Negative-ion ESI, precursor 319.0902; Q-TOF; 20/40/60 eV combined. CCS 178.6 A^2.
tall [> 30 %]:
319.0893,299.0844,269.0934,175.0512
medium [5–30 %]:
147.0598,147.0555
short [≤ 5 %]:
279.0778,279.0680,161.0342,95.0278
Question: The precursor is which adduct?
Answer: [M-H]-
Question: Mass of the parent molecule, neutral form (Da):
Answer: 320.0972
Question: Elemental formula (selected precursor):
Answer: C16H13F2N2O3-
Question: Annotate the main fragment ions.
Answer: 299.0844 C16H12FN2O3-; 269.0934 C15H13N2O3-; 175.0512 C9H7N2O2-
Question: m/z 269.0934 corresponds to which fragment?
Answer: C15H13N2O3-
Question: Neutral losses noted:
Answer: FH (hydrogen fluoride) to 299.0844
Question: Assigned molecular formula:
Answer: C16H14F2N2O3
Question: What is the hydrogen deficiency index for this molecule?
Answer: 10
Question: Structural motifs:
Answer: amide, benzene ring
Question: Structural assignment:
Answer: NC(=O)c1cccc(CNC(=O)c2cccc(OC(F)F)c2)c1
Question: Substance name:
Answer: 3-({[3-(difluoromethoxy)phenyl]formamido}methyl)benzamide
